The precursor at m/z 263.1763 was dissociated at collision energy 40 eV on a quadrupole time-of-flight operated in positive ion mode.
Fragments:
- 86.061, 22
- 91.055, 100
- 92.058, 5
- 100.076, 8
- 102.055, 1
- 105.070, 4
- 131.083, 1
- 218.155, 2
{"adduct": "[M+H]+", "formula": "C15H22N2O2", "smiles": "CC(Cc1ccccc1)CN1CCOC(C(N)=O)C1"}
